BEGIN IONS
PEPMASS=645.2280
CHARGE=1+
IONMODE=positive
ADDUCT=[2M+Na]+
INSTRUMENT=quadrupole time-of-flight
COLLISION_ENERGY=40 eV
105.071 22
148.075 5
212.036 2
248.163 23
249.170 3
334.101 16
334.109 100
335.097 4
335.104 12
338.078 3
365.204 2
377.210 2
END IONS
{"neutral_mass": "311.1191", "precursor_ion": "C30H42N2NaO8S2+", "fragments": "334.109 C15H21NNaO4S+, 105.071 C8H9+", "formula": "C15H21NO4S", "rdbe": "6", "groups": "carboxylic acid; sulfonamide; benzene ring", "smiles": "Cc1cccc(CS(=O)(=O)NC2CCC(C(=O)O)CC2)c1", "name": "4-[(3-methylphenyl)methanesulfonamido]cyclohexane-1-carboxylic acid"}
